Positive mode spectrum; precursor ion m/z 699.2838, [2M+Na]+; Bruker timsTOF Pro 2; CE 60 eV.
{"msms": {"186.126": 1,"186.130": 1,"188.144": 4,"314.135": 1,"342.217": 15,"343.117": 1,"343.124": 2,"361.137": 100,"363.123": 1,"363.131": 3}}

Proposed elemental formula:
C17H23FN2O2S
Any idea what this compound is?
N-({4-fluoro-2-[(methylsulfanyl)methyl]phenyl}methyl)-2-(2-oxopyrrolidin-1-yl)butanamide
Q: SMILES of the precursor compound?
CCC(C(=O)NCc1ccc(F)cc1CSC)N1CCCC1=O
